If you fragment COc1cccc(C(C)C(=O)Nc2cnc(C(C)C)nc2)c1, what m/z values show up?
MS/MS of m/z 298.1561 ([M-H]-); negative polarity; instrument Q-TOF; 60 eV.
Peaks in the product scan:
m/e|intensity
119.050|999
121.063|137
136.088|109
